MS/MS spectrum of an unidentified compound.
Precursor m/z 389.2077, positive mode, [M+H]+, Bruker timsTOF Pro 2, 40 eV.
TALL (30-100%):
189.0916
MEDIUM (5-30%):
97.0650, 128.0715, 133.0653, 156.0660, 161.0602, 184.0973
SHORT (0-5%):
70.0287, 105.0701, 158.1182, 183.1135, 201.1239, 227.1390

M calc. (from [M+H]+): 389.2077 - 1.0073 = 388.2004 Da
Neutral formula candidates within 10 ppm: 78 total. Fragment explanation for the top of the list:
C14H28N8O3S -0.2 ppm, 100%
C21H28N2O5 +1.5 ppm, 100%
C15H29N6O4P +4.2 ppm, 100%
Parsimony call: C21H28N2O5 (+1.5 ppm, RDBE 9) beats C14H28N8O3S, which covers the fragments equally but needs more heteroatom kinds.
Formulas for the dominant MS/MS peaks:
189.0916 C12H13O2+, loss of C9H16N2O3
184.0973 C9H14NO3+, loss of C12H15NO2
161.0602 C10H9O2+, loss of C11H20N2O3
156.0660 C7H10NO3+, loss of C14H19NO2
133.0653 C9H9O+, loss of C12H20N2O4
128.0715 C6H10NO2+, loss of C15H19NO3
97.0650 C6H9O+, loss of C15H20N2O4
Compound: N-[1-(7-ethoxy-1-benzofuran-2-yl)ethyl]-1,9-dioxa-4-azaspiro[5.5]undecane-4-carboxamide. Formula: C21H28N2O5. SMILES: CCOc1cccc2cc(C(C)NC(=O)N3CCOC4(CCOCC4)C3)oc12.
